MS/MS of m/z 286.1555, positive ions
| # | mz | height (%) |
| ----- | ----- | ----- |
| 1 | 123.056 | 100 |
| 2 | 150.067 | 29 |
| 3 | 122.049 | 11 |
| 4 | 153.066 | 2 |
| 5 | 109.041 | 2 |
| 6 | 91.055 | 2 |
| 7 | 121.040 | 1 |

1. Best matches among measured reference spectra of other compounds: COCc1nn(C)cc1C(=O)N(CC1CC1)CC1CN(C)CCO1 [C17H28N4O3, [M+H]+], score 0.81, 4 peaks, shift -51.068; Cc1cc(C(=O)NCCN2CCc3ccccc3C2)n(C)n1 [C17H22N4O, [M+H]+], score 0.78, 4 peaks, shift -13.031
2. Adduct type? [M+H]+
3. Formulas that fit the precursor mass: C10H25Cl2N5 (-1.7 ppm), C16H19N3O2 (+1.7 ppm), C11H20ClN7 (+4.7 ppm); 20 CHNOPSFCl formulas within 10 ppm
4. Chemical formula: C16H19N3O2
5. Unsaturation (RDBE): 9
6. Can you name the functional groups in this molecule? amide, methoxy, benzene ring, pyrazole
7. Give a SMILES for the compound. n1(C)cc(C(=O)N2CCC2c2ccccc2)c(COC)n1
8. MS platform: Bruker timsTOF Pro 2
9. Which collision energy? 40 eV
10. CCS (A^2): 164.4
